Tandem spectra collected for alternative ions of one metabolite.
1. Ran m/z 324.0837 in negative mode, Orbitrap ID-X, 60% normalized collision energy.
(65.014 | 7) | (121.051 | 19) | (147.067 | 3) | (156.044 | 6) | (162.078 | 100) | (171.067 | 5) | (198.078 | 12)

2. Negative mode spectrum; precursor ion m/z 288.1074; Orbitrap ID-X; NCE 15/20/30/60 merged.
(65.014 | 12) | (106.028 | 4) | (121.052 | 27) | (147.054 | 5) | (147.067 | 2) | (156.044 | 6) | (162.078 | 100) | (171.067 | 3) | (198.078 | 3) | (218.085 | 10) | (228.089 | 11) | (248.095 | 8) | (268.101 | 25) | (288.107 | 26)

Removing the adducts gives 289.1143 from 324.0837 as [M+Cl]-, 289.1147 from 288.1074 as [M-H]-.
What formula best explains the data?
C11H14F3N5O
Fragment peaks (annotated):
from the [M-H]- precursor, 268.101 C11H12F2N5O-; 248.095 C11H11FN5O-; 228.089 C11H10N5O-; 218.085 C10H9FN5-; 162.078 C7H8N5-
Which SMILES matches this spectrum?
Cc1nc(NC(CO)CC(F)(F)F)c2cnn(C)c2n1
